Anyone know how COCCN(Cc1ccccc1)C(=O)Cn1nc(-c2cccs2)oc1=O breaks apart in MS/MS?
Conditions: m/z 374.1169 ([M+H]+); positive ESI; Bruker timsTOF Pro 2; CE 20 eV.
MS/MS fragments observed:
91.0551;100.0 C7H7+|208.0544;2.6 C9H10N3OS+|252.0444;9.1|282.0545;4.1 C11H12N3O4S+|342.0913;7.9 C17H16N3O3S+|374.1171;5.1 C18H20N3O4S+
Ion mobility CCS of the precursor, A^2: 187.1
